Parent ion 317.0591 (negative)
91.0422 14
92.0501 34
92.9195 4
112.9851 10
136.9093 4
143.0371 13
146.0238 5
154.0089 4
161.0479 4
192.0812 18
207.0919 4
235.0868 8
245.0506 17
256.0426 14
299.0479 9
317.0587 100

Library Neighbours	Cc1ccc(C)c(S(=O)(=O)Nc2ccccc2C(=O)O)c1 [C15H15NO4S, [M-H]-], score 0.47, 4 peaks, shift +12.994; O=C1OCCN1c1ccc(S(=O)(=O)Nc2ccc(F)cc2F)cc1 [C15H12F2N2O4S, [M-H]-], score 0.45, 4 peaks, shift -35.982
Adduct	[M-H]-
Formula	C15H14N2O4S
Fragments	299.0479 C15H11N2O3S-; 256.0426 C14H10NO2S-; 161.0479 C9H7NO2-; 92.0501 C6H6N-; 91.0422 C6H5N-
Neutral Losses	H2O (water) to 299.0479
Class	Cinnamic acids and derivatives
Smiles	O=C(C=Cc1cccc(S(=O)(=O)Nc2ccccc2)c1)NO
Name	Belinostat
Instrument	Orbitrap ID-X
Collision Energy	NCE 20/30/60 merged
